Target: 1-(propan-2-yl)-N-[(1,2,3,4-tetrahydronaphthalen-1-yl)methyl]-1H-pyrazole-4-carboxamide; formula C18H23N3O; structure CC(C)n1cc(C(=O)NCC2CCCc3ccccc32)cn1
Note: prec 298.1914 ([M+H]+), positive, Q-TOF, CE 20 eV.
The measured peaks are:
{"data": [[95.0245, 8, "C4H3N2O+"], [137.0713, 100, "C7H9N2O+"], [145.1019, 45, "C11H13+"], [154.0980, 4, "C7H12N3O+"], [298.1919, 85, "C18H24N3O+"]]}
Collision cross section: 174.0
